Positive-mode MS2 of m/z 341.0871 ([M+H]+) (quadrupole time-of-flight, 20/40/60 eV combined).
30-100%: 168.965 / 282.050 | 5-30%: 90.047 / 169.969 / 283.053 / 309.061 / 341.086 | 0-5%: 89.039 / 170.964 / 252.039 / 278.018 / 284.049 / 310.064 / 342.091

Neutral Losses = CH4O (methanol) to 309.061
Formula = C15H21BrN2O2
Smiles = CNC(=O)C1(COC)CCCN1Cc1cccc(Br)c1
